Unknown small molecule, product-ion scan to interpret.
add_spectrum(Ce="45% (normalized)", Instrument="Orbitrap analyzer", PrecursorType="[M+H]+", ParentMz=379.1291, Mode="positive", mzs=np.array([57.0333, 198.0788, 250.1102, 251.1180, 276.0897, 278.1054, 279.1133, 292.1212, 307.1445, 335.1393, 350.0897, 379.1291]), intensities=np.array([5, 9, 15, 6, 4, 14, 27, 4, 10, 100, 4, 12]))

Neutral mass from [M+H]+: 379.1291 - 1.0073 = 378.1218 Da.
Searched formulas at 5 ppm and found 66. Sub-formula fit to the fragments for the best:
C10H23FN4O8S -0.6 ppm, 98%
C21H18N2O5 +0.7 ppm, 100%
C14H18N8O3S -1.1 ppm, 98%
C11H16F2N8O5 +1.7 ppm, 100%
Equal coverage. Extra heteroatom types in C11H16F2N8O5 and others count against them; C21H18N2O5 stands (+0.7 ppm, RDBE 14).
Sub-formulas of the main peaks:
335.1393 C20H19N2O3+, loss of carbon dioxide (CO2)
307.1445 C19H19N2O2+, loss of C2O3
279.1133 C17H15N2O2+, loss of C4H4O3
278.1054 C17H14N2O2+, loss of C4H5O3
250.1102 C16H14N2O+, loss of C5H5O4
Candidate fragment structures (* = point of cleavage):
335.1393 *Cc1c(C(*)(O)CC)cc2n(c1=O)Cc1cc3cc(OC)ccc3nc1-2
279.1133 *Cc1c(*)cc2n(c1=O)Cc1cc3cc(OC)ccc3nc1-2
278.1054 *Cc1c(*)cc2n(c1=O)Cc1cc3cc(OC)ccc3nc1-2
What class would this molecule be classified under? Alkaloids and derivatives / Camptothecins
The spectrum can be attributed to 10-Methoxycamptothecin, C21H18N2O5, CCC1(O)C(=O)OCc2c1cc1n(c2=O)Cc2cc3cc(OC)ccc3nc2-1.
